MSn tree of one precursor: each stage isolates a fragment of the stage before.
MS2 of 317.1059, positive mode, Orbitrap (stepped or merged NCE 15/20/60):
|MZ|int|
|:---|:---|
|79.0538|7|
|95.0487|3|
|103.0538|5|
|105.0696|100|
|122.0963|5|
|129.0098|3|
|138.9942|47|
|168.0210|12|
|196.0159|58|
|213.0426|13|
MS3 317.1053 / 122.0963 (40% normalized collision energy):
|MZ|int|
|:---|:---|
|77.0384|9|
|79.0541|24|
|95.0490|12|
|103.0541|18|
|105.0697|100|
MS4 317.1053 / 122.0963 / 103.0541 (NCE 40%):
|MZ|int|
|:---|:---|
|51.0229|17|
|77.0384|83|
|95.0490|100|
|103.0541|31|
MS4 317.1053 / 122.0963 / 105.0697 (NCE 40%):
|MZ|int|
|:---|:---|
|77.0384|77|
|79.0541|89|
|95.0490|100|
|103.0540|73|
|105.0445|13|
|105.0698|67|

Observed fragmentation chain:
C17H18ClN2O2+, minus C9H6ClNO2 gives C8H12N+, minus H5N gives C8H7+
C17H18ClN2O2+, minus C9H6ClNO2 gives C8H12N+, minus H3N gives C8H9+
{"adduct": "[M+H]+", "formula": "C17H17ClN2O2", "smiles": "CC(NC(=O)CNC(=O)c1cccc(Cl)c1)c1ccccc1"}
